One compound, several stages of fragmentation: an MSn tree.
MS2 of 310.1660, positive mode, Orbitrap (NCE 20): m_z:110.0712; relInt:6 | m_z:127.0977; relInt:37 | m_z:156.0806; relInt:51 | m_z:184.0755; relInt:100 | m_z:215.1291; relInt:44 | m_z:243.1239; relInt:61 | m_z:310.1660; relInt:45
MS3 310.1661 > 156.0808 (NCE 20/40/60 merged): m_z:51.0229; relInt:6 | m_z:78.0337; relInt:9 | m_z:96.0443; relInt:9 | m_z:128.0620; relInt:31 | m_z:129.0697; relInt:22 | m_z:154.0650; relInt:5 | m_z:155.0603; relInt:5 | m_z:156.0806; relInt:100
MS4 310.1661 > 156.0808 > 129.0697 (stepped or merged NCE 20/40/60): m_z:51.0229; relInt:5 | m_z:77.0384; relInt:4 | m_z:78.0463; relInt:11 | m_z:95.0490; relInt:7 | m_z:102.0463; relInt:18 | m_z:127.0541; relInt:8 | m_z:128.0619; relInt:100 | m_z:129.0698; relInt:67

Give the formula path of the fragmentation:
C17H20N5O+ -(C6H10N4O)-> C11H10N+ -(CHN)-> C10H9+
{"adduct": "[M+H]+", "formula": "C17H19N5O", "smiles": "Cn1cnc(CCNC(=O)C(c2ccccc2)n2cccc2)n1", "name": "N-[2-(1-methyl-1H-1,2,4-triazol-3-yl)ethyl]-2-phenyl-2-(1H-pyrrol-1-yl)acetamide"}
